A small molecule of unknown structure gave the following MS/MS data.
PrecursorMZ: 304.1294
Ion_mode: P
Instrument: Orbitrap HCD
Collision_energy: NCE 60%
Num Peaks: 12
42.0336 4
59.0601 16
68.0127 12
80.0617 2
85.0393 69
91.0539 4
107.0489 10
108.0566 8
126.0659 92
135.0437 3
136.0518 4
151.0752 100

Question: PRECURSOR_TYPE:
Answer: [M+H]+
Question: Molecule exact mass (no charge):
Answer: 303.1219
Question: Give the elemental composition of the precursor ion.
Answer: C15H18N3O4+
Question: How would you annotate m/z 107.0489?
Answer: C7H7O+
Question: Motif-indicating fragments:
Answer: 107.0489 = hydroxybenzyl; 91.0539 = benzyl/tropylium
Question: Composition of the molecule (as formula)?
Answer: C15H17N3O4
Question: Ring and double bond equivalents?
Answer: 9
Question: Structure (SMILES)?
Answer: COc1cc(NC(=O)Cc2ccc(OC)c(OC)c2)ncn1
